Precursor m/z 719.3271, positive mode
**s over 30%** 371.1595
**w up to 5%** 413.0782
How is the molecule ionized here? [2M+Na]+. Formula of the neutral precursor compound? C19H20N6O. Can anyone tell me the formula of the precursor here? C38H40N12NaO2+. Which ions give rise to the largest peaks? 371.1595 C19H20N6NaO+. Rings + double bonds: 13. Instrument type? Bruker timsTOF Pro 2. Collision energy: stepped 20/40/60 eV. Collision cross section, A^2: 254.3.
